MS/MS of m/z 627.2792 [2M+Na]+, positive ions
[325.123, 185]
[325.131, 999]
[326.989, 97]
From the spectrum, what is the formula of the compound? C17H22N2OS. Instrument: Bruker timsTOF Pro 2. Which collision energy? 40 eV. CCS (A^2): 250.3.
